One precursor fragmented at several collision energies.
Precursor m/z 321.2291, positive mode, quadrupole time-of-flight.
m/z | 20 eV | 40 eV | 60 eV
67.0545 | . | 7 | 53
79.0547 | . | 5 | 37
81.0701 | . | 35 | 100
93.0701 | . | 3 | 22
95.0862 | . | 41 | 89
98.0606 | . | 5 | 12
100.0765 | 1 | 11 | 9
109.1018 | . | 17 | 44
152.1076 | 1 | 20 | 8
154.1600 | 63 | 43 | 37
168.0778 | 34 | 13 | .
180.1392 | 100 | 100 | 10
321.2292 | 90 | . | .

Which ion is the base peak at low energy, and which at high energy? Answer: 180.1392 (C11H18NO+) and 81.0701 (C6H9+), respectively.
Which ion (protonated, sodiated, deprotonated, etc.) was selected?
[M+H]+
Determine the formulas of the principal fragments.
180.1392 C11H18NO+, 168.0778 C7H10N3O2+, 154.1600 C10H20N+, 152.1076 C9H14NO+, 109.1018 C8H13+, 100.0765 C5H10NO+, 98.0606 C5H8NO+, 95.0862 C7H11+
What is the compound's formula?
C17H28N4O2
Assigned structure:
Cc1noc(CCCNC(=O)N2CCC3(CCCCC3)CC2)n1
